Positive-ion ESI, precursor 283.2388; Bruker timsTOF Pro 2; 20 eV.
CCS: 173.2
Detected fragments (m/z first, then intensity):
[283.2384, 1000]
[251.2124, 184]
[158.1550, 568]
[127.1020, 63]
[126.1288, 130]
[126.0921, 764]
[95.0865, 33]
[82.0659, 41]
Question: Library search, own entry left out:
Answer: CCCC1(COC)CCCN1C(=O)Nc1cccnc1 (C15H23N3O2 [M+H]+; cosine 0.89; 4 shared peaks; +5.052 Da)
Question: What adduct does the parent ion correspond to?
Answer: [M+H]+
Question: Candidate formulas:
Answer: C16H30N2O2 (+2.8 ppm), C9H27FN8O (+8.3 ppm)
Question: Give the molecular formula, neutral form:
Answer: C16H30N2O2
Question: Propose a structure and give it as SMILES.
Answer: COC1(C)CC(N(C)C(=O)CC2CCNCC2)C1(C)C
